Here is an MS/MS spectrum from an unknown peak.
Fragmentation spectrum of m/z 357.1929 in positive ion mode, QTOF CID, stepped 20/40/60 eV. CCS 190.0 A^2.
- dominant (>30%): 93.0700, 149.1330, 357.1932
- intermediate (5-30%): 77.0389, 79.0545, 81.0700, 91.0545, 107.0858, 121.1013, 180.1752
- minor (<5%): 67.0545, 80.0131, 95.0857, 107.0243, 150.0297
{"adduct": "[M+H]+", "precursor_ion": "C19H25N4O3+", "formula": "C19H24N4O3", "rdbe": "10", "groups": "amide, nitrile, pyrimidine", "smiles": "n1(CC(=O)N(C)CC23CC4CC(CC(C4)C2)C3)c(=O)[nH]cc(C#N)c1=O"}
